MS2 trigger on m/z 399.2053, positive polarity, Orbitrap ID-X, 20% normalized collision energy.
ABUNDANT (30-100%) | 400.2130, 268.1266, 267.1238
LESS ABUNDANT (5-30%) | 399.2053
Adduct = [M]+
Neutral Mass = 399.2059
Formula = C24H25N5O
Name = N-(3,5-DIMETHYLPHENYL)-2-[4-(MORPHOLIN-4-YL)PHENYL]IMIDAZO[1,2-A]PYRAZIN-3-AMINE
Smiles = c1c(C)cc(C)cc1Nc1c(-c2ccc(N3CCOCC3)cc2)nc2cnccn12
